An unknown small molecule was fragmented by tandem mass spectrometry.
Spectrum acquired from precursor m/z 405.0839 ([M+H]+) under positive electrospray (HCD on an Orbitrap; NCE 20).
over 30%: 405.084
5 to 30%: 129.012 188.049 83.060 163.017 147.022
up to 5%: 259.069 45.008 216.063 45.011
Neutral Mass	404.0766
Precursor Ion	C15H16F3N4O4S+
Fragments	188.049 C6H10N3O2S+; 163.017 C4H7N2O3S+; 147.022 C4H7N2O2S+; 129.012 C4H5N2OS+; 83.060 C4H7N2+
Formula	C15H15F3N4O4S
Rdbe	9
Groups	lactam; sulfonamide; benzene ring; imidazole; trifluoromethyl
Smiles	Cn1cnc(S(=O)(=O)NC2CCN(c3cccc(OC(F)(F)F)c3)C2=O)c1
Name	1-methyl-N-{2-oxo-1-[3-(trifluoromethoxy)phenyl]pyrrolidin-3-yl}-1H-imidazole-4-sulfonamide
